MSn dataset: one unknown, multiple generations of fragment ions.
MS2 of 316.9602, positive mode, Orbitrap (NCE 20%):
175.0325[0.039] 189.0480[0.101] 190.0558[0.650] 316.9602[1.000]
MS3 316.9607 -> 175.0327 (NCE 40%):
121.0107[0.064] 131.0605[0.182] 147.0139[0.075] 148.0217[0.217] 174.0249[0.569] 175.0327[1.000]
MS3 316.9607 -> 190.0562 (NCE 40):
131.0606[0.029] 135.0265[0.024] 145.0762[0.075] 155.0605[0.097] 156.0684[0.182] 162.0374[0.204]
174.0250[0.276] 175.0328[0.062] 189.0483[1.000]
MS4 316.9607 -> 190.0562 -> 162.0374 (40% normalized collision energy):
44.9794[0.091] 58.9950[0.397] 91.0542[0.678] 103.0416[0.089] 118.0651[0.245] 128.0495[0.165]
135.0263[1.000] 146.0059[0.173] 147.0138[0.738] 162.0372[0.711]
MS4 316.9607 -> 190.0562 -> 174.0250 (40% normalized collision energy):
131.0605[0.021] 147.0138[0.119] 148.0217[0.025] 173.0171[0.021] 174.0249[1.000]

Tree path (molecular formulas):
C10H10IN2S+ -(CH3I)-> C9H7N2S+
C10H10IN2S+ -(I)-> C10H10N2S+ -(CH2N)-> C9H8NS+
C10H10IN2S+ -(I)-> C10H10N2S+ -(CH4)-> C9H6N2S+
adduct	[M+H]+
formula	C10H9IN2S
smiles	Cc1sc(C)c(-c2ccncn2)c1I
